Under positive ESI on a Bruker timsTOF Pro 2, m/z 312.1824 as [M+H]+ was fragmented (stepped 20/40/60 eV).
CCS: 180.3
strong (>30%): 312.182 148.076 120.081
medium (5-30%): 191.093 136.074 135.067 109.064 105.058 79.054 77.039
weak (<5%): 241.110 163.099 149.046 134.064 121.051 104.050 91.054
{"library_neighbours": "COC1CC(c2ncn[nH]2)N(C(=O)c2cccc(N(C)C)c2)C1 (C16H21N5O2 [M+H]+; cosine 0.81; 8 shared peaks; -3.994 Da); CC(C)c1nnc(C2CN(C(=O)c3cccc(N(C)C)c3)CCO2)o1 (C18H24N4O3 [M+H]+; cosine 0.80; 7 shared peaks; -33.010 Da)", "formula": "C17H21N5O", "groups": "amide, aniline nitrogen, benzene ring, pyrrolidine, pyrimidine", "smiles": "CN(C)c1cccc(C(=O)Nc2cncnc2N2CCCC2)c1"}
